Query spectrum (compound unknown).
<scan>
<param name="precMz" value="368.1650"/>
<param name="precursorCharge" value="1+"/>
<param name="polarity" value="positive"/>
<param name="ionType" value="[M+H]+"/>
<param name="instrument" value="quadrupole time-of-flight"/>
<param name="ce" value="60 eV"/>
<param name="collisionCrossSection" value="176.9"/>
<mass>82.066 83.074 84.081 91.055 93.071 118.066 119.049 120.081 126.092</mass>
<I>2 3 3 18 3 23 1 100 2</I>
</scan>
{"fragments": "120.081 C8H10N+, 118.066 C8H8N+, 91.055 C7H7+", "diagnostic_ions": "84.081 = tetrahydropyridinium (piperidine type)", "formula": "C17H25N3O4S", "smiles": "CC(=O)N1CCC(NC(=O)CN(c2ccccc2C)S(C)(=O)=O)CC1"}
